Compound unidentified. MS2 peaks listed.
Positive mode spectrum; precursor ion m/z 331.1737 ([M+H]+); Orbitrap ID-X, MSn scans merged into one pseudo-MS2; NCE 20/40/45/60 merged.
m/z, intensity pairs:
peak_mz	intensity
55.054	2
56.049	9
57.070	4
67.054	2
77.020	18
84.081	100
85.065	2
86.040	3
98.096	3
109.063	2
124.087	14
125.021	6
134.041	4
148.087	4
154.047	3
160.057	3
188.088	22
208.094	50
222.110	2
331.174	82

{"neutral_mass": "330.1667", "fragments": "208.094 C9H13F3NO+; 188.088 C9H12F2NO+; 124.087 C6H10N3+; 84.081 C5H10N+; 77.020 C3H3F2+", "formula": "C15H21F3N4O", "smiles": "Cc1cnc(N(C)C2CCCN(C(=O)CCC(F)(F)F)C2)nc1"}
